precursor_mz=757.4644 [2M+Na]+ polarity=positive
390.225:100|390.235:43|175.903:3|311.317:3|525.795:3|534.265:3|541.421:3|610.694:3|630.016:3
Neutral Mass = 367.2372
Formula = C21H29N5O
Instrument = Bruker timsTOF Pro 2
Collision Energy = 60 eV
Ccs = 280.6
